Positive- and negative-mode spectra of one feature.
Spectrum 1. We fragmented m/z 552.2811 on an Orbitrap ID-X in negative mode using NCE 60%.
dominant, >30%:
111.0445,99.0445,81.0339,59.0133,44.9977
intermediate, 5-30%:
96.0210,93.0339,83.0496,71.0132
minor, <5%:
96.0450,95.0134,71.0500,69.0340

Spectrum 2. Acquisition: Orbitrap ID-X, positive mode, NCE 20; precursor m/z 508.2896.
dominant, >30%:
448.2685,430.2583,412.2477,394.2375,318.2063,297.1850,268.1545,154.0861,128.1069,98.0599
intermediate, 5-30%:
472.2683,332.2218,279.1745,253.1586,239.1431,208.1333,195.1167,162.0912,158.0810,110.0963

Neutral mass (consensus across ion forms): 507.2829 from 552.2811 as [M+HCOO]-, 507.2823 from 508.2896 as [M+H]+
1. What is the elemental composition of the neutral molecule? C27H41NO8
2. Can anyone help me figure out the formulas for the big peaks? from the [M+H]+ precursor, 430.2583 C25H36NO5+; 412.2477 C25H34NO4+; 268.1545 C14H22NO4+; 154.0861 C8H12NO2+; 98.0599 C5H8NO+
3. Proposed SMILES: CC(=O)OC(C)C=CC(=O)NC1CC(C)C(CC=C(C)C=CC2OC(C)(O)CC3(CO3)C2O)OC1C
